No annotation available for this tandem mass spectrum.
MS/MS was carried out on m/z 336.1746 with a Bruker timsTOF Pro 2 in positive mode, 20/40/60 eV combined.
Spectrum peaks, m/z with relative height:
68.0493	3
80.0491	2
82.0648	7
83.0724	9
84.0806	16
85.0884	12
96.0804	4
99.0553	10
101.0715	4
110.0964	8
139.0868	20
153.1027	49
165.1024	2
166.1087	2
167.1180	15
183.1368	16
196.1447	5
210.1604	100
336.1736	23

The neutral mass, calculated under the [M+H]+ assumption, is 336.1746 - 1.0073 = 335.1673 Da.
Accurate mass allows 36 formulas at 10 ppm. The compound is C17H25N3O2S (+1.7 ppm, 7 rings plus double bonds).
Product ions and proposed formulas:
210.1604 C11H20N3O+, loss of C6H6OS
167.1180 C9H15N2O+, loss of C8H11NOS
153.1027 C8H13N2O+, loss of C9H13NOS
139.0868 C7H11N2O+, loss of C10H15NOS
84.0806 C5H10N+, loss of C12H16N2O2S; tetrahydropyridinium (piperidine type)
Bond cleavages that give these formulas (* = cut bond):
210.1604 *CCN1CCC(N2CCN(C)C2=O)CC1
167.1180 *CCC(CC*)N1CCN(C)C1=O
84.0806 *C1CCN(*)CC1
Conclusion: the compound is CN1CCN(C2CCN(CCS(=O)c3ccccc3)CC2)C1=O, formula C17H25N3O2S.
